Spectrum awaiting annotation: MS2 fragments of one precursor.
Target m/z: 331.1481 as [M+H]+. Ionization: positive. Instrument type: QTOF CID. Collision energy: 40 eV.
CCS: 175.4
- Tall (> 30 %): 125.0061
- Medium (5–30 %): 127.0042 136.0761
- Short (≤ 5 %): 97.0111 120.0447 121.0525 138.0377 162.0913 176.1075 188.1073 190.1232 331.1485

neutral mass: 330.1402
precursor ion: C18H23N2O2S+
fragments: 190.1232 C12H16NO+, 188.1073 C12H14NO+, 176.1075 C11H14NO+, 136.0761 C8H10NO+, 125.0061 C6H5OS+
formula: C18H22N2O2S
rdbe: 9
groups: amide; methoxy; aniline nitrogen; benzene ring; pyrrolidine; thiophene
smiles: COc1ccccc1N1CCC(CNC(=O)c2sccc2C)C1
